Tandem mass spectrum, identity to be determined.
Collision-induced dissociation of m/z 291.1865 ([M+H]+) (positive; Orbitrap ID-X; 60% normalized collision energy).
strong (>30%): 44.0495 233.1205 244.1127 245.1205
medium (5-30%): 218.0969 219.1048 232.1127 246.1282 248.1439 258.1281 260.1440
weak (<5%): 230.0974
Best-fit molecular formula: C20H22N2. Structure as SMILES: c1cnc2c(c1)CCc1ccccc1C2=C1CCN(C)CC1. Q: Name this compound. Azatadine.
